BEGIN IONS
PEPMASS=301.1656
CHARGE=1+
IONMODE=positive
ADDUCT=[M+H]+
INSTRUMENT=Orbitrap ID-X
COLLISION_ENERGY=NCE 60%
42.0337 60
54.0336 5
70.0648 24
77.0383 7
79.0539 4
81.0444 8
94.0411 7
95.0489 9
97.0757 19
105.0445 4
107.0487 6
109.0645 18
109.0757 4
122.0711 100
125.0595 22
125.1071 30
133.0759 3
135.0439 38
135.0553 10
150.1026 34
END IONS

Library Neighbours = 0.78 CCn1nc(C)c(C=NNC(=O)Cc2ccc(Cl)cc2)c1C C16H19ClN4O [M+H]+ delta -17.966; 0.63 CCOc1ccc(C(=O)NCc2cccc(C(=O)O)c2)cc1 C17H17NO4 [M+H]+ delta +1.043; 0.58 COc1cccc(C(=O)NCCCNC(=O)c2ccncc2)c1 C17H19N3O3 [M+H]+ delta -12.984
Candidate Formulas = C12H25FO7 (-0.4 ppm), C16H20N4O2 (-1.0 ppm), C13H24ClF3N2 (+1.0 ppm), C15H24O6 (+3.4 ppm); 15 CHNOPSFCl formulas within 5 ppm
Formula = C16H20N4O2
